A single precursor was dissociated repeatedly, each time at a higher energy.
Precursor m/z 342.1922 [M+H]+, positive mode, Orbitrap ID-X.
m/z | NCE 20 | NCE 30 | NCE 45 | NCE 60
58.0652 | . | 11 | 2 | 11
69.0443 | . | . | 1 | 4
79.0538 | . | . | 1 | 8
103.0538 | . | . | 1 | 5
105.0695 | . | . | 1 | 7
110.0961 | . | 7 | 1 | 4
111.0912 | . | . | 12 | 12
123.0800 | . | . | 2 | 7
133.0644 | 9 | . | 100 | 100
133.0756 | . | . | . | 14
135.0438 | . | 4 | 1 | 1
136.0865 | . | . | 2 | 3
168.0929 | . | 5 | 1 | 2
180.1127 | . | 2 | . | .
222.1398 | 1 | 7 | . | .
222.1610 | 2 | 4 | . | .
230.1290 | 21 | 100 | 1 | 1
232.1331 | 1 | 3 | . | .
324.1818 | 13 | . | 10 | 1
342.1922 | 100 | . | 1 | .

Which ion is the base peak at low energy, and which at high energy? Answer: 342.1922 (C18H24N5O2+) and 133.0644 (C9H9O+), respectively.
Question: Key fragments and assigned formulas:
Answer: 324.1818 C18H22N5O+; 133.0644 C9H9O+; 58.0652 C3H8N+
Question: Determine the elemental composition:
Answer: C18H23N5O2
Question: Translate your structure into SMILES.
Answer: C(NC(=O)c1ccc(CC)cc1)c1nc(OC)nc(N2CCCC2)n1
